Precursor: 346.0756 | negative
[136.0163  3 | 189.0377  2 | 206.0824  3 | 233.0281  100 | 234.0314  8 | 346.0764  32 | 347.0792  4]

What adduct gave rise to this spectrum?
[M-H]-
Possible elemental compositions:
C17H17NO5S (+0.4 ppm), C8H17ClF2N7O2P (-2.6 ppm), C11H20Cl2FN3O4 (+4.0 ppm), C21H17NS2 (+7.6 ppm), C16H20Cl2FNO2 (-7.6 ppm); 85 CHNOPSFCl formulas within 10 ppm
Determine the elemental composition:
C17H17NO5S
Can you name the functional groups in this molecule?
carboxylic acid, amide, benzene ring, morpholine, thiophene
What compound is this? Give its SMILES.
s1cccc1COc1cccc(C(=O)N2CCOCC2C(=O)O)c1
MS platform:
Bruker timsTOF Pro 2
CE:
20 eV
CCS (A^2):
178.1
